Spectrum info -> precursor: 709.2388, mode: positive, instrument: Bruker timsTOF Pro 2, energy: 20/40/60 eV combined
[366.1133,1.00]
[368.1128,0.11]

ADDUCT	[2M+Na]+
FORMULA	C19H21NO3S
PRECURSOR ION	C38H42N2NaO6S2+
FRAGMENTS	366.1133 C19H21NNaO3S+
